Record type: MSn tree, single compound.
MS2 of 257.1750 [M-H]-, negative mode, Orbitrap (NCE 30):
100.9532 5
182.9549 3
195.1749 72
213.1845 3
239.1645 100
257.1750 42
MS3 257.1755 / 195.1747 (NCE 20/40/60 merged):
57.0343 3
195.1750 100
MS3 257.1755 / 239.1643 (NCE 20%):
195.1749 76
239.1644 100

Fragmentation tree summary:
C14H25O4-, minus CH2O3 gives C13H23O-
C14H25O4-, minus H2O gives C14H23O3-
Assigned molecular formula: C14H26O4
Any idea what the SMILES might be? O=C(O)CCCCCCCCCCCCC(=O)O
Name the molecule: Tetradecanedioic acid
